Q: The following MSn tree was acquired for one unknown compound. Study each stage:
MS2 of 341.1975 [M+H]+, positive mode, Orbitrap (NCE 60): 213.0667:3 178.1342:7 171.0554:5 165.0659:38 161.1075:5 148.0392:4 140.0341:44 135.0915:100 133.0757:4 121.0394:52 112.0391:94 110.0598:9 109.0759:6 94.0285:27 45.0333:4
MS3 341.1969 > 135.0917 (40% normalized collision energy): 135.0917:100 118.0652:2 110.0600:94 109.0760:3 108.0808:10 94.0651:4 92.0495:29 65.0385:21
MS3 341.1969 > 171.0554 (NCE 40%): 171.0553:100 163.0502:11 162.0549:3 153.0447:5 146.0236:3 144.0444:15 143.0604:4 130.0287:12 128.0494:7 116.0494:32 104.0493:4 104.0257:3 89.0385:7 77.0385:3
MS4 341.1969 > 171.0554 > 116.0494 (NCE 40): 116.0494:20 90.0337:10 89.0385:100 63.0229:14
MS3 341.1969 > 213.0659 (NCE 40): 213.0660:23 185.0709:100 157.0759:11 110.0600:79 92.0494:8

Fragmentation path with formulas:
C19H25N4O2+ -(C11H14N2O2)-> C8H11N2+
C19H25N4O2+ -(C9H18N2O)-> C10H7N2O+ -(C2HNO)-> C8H6N+
C19H25N4O2+ -(C7H16N2)-> C12H9N2O2+
formula	C19H24N4O2
smiles	n1c(OC(C)C)cccc1C(=O)N1CCN(c2cc(C)ccn2)CC1
